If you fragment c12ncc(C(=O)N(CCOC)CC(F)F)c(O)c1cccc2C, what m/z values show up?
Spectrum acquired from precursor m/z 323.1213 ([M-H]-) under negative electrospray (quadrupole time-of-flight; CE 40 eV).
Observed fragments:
(283.109,13)|(251.081,26)|(240.091,5)|(239.082,8)|(238.074,8)|(225.066,67)|(224.059,54)|(223.087,14)|(223.050,6)|(211.087,6)|(209.071,14)|(199.087,9)|(198.053,4)|(197.056,32)|(196.064,80)|(184.041,7)|(183.057,75)|(182.061,100)|(158.061,31)|(157.053,27)
